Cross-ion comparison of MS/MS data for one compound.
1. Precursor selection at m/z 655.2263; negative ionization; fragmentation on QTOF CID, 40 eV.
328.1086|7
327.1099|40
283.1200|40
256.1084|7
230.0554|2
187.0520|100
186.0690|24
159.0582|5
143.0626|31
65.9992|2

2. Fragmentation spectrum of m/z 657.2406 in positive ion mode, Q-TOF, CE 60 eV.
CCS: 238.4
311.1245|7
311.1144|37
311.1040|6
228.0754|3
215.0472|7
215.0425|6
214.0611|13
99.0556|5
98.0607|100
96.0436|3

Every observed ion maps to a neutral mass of 328.1168 from 655.2263 as [2M-H]-, 328.1167 from 657.2406 as [2M+H]+.
Question: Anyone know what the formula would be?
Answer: C16H16N4O4
Question: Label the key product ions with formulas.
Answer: from the [2M+H]+ precursor, 311.1144 C16H15N4O3+; 214.0611 C11H8N3O2+; 99.0556 C4H7N2O+; 98.0607 C5H8NO+; 96.0436 C5H6NO+
Question: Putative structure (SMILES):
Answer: CN1CC(NC(=O)c2cc(C(=O)O)nn2-c2ccccc2)CC1=O
